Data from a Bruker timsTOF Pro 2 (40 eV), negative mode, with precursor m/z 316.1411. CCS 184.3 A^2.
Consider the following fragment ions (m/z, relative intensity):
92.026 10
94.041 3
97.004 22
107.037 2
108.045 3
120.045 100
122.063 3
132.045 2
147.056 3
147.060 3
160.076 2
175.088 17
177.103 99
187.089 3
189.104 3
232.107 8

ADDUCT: [M-H]-
FORMULA: C15H19N5O3
NAME: 4-(3-hydroxyphenyl)-N-[(3-methyl-1,2,4-oxadiazol-5-yl)methyl]piperazine-1-carboxamide
SMILES: Cc1noc(CNC(=O)N2CCN(c3cccc(O)c3)CC2)n1
